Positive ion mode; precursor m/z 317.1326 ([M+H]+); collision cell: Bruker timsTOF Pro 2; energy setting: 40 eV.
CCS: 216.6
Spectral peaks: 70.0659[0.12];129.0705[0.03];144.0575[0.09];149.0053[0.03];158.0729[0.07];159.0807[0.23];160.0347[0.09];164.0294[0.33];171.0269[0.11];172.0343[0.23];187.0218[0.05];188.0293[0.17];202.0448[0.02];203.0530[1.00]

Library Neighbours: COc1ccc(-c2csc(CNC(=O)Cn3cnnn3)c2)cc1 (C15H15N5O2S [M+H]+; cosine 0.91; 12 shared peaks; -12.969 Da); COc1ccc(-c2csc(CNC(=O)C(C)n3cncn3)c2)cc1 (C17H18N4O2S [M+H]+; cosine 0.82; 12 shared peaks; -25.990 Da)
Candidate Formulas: C12H23F2O5P (+0.7 ppm), C17H20N2O2S (+2.5 ppm), C14H18F2N2O4 (+5.9 ppm), C14H21F5S (-9.8 ppm), C13H24Cl2F2N2 (-9.9 ppm); 53 CHNOPSFCl formulas within 10 ppm
Formula: C17H20N2O2S
Fragments: 203.0530 C12H11OS+, 172.0343 C11H8S+, 164.0294 C9H8OS+
Groups: amide, methoxy, secondary amine, benzene ring, pyrrolidine, thiophene
Smiles: COc1ccc(-c2csc(CNC(=O)C3CCCN3)c2)cc1
Name: N-{[4-(4-methoxyphenyl)thiophen-2-yl]methyl}pyrrolidine-2-carboxamide
